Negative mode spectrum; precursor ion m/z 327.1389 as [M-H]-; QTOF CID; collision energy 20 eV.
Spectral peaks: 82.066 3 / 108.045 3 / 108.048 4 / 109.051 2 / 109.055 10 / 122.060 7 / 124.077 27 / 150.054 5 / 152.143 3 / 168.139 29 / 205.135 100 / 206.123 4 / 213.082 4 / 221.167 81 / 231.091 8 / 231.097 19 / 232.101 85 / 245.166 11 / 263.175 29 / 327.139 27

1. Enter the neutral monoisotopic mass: 328.1457
2. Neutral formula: C15H24N2O4S
3. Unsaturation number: 5
4. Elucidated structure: Cc1cc(CS(=O)(=O)C(C)C(=O)NCC2CCCCC2)no1
